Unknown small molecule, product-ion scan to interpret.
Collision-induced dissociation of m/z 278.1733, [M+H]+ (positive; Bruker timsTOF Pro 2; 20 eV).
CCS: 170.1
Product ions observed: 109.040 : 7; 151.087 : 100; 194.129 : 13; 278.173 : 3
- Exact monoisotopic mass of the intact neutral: 277.1651
- What's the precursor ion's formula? C12H20N7O+
- Which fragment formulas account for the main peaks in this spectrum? 194.129 C10H16N3O+; 151.087 C8H11N2O+; 109.040 C5H5N2O+
- Write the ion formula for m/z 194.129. C10H16N3O+
- Suggest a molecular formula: C12H19N7O
- What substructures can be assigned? amide, pyrazole
- Please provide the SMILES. Cc1cc(C(=O)NC(C)c2nnnn2C)nn1C(C)C
